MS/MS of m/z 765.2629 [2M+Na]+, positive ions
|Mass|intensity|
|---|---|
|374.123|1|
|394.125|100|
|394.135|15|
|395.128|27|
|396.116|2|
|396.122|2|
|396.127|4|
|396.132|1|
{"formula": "C18H23F2NO3S", "instrument": "Bruker timsTOF Pro 2", "collision_energy": "40 eV", "ccs": "267.0"}
